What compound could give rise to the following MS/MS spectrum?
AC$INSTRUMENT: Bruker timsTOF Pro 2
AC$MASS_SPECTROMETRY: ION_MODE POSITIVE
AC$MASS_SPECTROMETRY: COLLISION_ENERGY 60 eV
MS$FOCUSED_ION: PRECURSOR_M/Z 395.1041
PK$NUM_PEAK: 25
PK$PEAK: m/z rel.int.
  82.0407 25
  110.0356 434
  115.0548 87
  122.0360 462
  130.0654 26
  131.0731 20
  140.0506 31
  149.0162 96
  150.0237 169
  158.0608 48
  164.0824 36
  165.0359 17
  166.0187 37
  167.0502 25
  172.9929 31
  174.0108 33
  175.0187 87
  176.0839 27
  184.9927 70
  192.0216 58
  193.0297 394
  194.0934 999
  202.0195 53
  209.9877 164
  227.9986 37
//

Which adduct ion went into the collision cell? [M+H]+
Molecular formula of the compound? C18H20Cl2N4O2
Structure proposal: c1(Cl)cc(Cl)c2c(c1)CCN(C(=O)Nc1ccnn1CC1CCOC1)C2
